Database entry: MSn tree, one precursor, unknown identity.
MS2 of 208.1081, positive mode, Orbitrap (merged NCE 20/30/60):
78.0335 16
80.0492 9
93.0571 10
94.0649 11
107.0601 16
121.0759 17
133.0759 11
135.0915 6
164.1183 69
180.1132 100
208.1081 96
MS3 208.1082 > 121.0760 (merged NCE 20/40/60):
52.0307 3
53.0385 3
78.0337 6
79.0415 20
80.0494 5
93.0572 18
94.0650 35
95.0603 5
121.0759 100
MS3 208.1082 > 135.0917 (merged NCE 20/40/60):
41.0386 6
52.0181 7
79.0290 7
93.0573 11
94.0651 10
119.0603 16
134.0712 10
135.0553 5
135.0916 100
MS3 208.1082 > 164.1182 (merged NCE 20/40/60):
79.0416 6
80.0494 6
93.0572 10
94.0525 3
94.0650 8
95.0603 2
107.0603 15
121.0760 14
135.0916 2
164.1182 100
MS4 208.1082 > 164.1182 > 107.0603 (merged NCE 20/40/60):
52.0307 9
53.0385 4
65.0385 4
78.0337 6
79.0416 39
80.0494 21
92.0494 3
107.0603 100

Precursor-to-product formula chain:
C10H14N3O2+ -(C3H5NO2)-> C7H9N2+
C10H14N3O2+ -(C2H3NO2)-> C8H11N2+
C10H14N3O2+ -(CO2)-> C9H14N3+ -(C3H7N)-> C6H7N2+
What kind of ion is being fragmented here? [M+H]+
Suggest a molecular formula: C10H13N3O2
Predicted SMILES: O=C(O)c1cc(N2CCNCC2)ccn1
